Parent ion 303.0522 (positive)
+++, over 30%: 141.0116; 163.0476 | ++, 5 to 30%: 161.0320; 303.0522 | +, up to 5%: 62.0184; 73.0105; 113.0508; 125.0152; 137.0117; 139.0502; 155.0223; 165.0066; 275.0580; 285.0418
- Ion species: [M+H]+
- Neutral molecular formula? C11H9F3N4OS
- Annotated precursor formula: C11H10F3N4OS+
- Peak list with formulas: 285.0418 C11H8F3N4S+; 163.0476 C6H6F3N2+; 161.0320 C6H4F3N2+; 141.0116 C5H5N2OS+
- Report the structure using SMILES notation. c1(NC(=O)c2cc(C(F)(F)F)nc(C)n2)ncc(C)s1
- Which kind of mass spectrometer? Orbitrap ID-X
- Energy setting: 45% (normalized)
